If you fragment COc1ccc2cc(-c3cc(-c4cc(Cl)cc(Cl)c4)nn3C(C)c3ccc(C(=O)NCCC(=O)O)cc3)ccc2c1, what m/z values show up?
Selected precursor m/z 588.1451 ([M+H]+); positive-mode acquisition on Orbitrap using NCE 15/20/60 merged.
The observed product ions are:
70.0285	10
98.0234	11
103.0541	7
105.0697	6
116.0340	4
121.0647	6
131.0490	100
171.0806	3
202.0865	4
220.0970	93
354.0328	4
369.0558	33
